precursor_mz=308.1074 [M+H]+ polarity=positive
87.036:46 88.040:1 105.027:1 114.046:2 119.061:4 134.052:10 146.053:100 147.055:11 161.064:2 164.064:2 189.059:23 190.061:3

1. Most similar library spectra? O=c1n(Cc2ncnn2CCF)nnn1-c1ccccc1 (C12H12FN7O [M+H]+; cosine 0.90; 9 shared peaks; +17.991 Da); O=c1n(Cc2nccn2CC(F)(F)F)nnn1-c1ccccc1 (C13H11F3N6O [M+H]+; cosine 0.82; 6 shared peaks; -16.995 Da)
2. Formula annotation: C12H11F2N7O
3. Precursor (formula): C12H12F2N7O+
4. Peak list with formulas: 146.053 C5H6F2N3+; 134.052 C4H6F2N3+
5. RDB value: 10
6. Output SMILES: O=c1n(Cc2ncnn2CC(F)F)nnn1-c1ccccc1
7. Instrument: Bruker timsTOF Pro 2
8. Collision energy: 40 eV
9. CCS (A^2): 167.2
